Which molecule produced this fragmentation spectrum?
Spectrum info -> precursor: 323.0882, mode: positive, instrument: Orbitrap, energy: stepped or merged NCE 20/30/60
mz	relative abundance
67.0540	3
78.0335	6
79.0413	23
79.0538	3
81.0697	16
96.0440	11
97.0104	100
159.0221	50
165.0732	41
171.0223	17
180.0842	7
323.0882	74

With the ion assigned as [M+H]+, the free molecule has mass 323.0882 - 1.0073 = 322.0809.
A 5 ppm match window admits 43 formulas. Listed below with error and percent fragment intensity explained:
C15H18N2O2S2 -0.1 ppm, 100%
C12H16F2N2O4S +3.2 ppm, 100%
C12H19FN2O3S2 -3.7 ppm, 100%
Result: C15H18N2O2S2 (-0.1 ppm, RDBE 8). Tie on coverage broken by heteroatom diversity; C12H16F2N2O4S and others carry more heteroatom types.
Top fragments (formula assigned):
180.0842 C10H14NS+, loss of C5H5NO2S
171.0223 C6H7N2O2S+, loss of C9H12S
165.0732 C10H13S+, loss of C5H6N2O2S
159.0221 C5H7N2O2S+, loss of C10H12S
97.0104 C5H5S+, loss of C10H14N2O2S
81.0697 C6H9+, loss of C9H10N2O2S2
79.0538 C6H7+, loss of C9H12N2O2S2
79.0413 C5H5N+, loss of C10H14NO2S2
78.0335 C5H4N+, loss of C10H15NO2S2
Result: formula C15H18N2O2S2, SMILES O=S(=O)(NCC1(c2ccsc2)CCCC1)c1cccnc1
